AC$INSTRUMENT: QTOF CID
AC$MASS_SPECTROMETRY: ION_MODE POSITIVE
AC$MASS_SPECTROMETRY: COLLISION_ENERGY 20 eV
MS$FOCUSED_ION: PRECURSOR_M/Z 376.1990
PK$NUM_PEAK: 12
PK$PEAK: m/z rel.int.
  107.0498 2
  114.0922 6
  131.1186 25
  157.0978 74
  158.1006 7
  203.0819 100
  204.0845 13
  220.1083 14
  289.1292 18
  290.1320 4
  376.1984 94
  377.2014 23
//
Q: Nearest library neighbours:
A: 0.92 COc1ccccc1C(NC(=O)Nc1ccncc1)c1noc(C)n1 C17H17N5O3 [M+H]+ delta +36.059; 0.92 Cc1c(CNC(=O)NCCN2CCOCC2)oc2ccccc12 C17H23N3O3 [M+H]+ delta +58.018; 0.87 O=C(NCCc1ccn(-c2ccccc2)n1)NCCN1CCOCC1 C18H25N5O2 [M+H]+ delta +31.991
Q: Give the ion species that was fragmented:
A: [M+H]+
Q: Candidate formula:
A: C18H25N5O4
Q: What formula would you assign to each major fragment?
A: 289.1292 C14H17N4O3+; 220.1083 C11H14N3O2+; 203.0819 C11H11N2O2+; 157.0978 C7H13N2O2+; 131.1186 C6H15N2O+
Q: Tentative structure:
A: COc1ccccc1C(NC(=O)NCCN1CCOCC1)c1noc(C)n1
